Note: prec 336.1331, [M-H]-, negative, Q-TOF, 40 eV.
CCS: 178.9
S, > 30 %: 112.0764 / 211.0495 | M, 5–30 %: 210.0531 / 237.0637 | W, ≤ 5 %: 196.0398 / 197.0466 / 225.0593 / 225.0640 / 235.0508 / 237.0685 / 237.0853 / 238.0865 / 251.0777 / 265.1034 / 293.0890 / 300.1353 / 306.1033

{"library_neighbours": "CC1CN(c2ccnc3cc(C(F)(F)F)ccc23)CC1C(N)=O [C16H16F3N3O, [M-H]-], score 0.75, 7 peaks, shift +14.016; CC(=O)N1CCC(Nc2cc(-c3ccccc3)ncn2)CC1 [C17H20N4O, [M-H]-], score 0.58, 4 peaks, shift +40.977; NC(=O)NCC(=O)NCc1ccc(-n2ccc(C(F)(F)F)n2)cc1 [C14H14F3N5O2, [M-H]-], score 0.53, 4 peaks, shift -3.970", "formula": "C17H18F3N3O", "smiles": "CNC(=O)C1(C)CCN(c2ccnc3cc(C(F)(F)F)ccc23)C1", "name": "N,3-dimethyl-1-[7-(trifluoromethyl)quinolin-4-yl]pyrrolidine-3-carboxamide"}
